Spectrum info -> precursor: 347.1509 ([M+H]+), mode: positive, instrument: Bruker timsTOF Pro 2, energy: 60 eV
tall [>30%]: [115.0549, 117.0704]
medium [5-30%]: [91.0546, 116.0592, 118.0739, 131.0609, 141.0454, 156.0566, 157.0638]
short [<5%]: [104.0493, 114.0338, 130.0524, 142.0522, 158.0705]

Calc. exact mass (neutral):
346.1430
Elemental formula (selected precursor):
C20H19N4O2+
Fragmentation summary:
156.0566 C9H6N3+, 141.0454 C9H5N2+, 117.0704 C9H9+, 115.0549 C9H7+, 91.0546 C7H7+
The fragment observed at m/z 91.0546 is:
C7H7+
Proposed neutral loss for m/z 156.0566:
C11H13NO2
Characteristic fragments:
91.0546 = benzyl/tropylium
What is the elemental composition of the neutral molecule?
C20H18N4O2
Double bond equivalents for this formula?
14
Contained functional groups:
amide; benzene ring; pyrazole
What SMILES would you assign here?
NC(=O)c1ccn(-c2ccc(NC(=O)C3CCc4ccccc43)cc2)n1
